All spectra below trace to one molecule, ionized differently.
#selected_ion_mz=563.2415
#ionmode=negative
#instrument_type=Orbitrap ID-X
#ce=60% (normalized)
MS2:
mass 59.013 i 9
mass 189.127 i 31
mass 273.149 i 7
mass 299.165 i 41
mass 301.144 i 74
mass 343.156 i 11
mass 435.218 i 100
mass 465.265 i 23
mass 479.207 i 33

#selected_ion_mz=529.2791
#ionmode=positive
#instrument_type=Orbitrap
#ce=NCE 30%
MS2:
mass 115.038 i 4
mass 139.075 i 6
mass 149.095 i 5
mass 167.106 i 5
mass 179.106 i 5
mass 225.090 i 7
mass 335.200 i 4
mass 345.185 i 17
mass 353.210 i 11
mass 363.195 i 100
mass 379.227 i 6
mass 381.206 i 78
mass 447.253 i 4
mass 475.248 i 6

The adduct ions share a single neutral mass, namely 528.2721 from 563.2415 as [M+Cl]-, 528.2718 from 529.2791 as [M+H]+.
FORMULA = C30H40O8
FRAGMENTS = from the [M+H]+ precursor, 381.206 C24H29O4+, 363.195 C24H27O3+, 353.210 C23H29O3+, 345.185 C24H25O2+, 225.090 C15H13O2+
CLASS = Lipids and lipid-like molecules > Steroids and steroid derivatives
SMILES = C(C(=O)CC(C)C1CC(=O)C2(C)C3=C(C(=O)C(O)C12C)C1(C)CCC(=O)C(C)(C)C1CC3=O)C(C)C(=O)O
NAME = Deacetyl ganoderic acid F
